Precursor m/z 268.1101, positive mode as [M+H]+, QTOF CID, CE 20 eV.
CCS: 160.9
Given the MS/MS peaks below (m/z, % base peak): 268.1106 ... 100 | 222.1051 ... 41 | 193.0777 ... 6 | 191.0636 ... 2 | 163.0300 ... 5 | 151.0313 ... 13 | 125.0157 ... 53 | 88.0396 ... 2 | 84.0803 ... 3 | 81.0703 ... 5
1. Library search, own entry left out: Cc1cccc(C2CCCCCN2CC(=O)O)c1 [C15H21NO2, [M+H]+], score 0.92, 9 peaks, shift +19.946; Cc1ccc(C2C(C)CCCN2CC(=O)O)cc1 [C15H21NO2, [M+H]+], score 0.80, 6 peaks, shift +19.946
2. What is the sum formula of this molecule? C14H18ClNO2
3. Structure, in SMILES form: O=C(O)CN1CCCCCC1c1ccc(Cl)cc1
4. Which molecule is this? 2-[2-(4-chlorophenyl)azepan-1-yl]acetic acid
